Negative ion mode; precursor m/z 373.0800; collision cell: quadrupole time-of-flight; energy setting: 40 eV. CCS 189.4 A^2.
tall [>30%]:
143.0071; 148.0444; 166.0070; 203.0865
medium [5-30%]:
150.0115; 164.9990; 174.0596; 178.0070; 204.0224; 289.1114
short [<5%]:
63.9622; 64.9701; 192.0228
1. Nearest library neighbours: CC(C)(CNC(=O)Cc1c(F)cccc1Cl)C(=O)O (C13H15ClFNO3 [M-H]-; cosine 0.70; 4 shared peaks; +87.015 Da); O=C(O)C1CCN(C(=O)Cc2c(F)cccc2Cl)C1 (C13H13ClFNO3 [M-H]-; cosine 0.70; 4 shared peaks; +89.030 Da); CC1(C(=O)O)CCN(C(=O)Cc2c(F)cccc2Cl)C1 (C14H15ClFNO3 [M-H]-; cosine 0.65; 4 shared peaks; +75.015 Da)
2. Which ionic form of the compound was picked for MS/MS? [M-H]-
3. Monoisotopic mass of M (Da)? 374.0867
4. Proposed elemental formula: C16H20ClFN2O3S
5. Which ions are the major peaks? 166.0070 C8H5ClNO-; 148.0444 C5H10NO2S-; 143.0071 C7H5ClF-
6. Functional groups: amide, sulfonamide, benzene ring, aryl fluoride, aryl chloride
7. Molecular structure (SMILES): O=C(Cc1c(F)cccc1Cl)N1CC(S(=O)(=O)NC2CCCC2)C1
